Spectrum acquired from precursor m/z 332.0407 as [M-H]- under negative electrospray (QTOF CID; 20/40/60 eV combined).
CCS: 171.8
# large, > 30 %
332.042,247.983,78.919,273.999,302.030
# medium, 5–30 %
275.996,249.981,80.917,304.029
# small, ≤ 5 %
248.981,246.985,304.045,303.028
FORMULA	C15H16BrN3O
FRAGMENTS	302.030 C14H13BrN3-, 273.999 C12H9BrN3-, 247.983 C10H7BrN3-, 78.919 Br-
GROUPS	alcohol; benzene ring; pyrimidine; aryl bromide
SMILES	OCC1CC(Nc2ccnc(-c3ccc(Br)cc3)n2)C1
